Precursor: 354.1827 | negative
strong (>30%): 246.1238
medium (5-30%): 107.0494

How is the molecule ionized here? [M-H]-
Neutral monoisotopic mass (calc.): 355.1896
Neutral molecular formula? C20H25N3O3
Give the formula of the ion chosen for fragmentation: C20H24N3O3-
Structure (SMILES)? CC(C)(C)n1nc(C2CCC(=O)C2)cc1NC(=O)OCc1ccccc1
Instrument: Orbitrap ID-X
Energy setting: NCE 30%
